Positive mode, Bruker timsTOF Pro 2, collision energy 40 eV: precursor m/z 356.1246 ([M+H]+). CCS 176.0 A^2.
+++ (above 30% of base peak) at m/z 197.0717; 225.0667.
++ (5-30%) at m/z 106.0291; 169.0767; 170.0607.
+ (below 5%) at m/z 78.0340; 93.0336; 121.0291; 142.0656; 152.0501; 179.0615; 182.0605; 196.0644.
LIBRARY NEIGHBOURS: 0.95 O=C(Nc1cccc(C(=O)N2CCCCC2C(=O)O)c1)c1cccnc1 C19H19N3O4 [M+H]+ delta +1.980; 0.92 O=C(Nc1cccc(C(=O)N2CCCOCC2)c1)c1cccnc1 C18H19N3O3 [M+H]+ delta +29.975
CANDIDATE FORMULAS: C18H17N3O5 (+1.4 ppm), C16H19F2N3O2S (+2.0 ppm), C13H26ClN3O2S2 (+5.1 ppm), C10H18FN5O8 (+9.5 ppm); 85 CHNOPSFCl formulas within 10 ppm
FORMULA: C18H17N3O5
FRAGMENTS: 225.0667 C13H9N2O2+; 197.0717 C12H9N2O+; 106.0291 C6H4NO+
GROUPS: carboxylic acid; amide; benzene ring; pyridine; morpholine
SMILES: O=C(Nc1cccc(C(=O)N2CCOC(C(=O)O)C2)c1)c1cccnc1
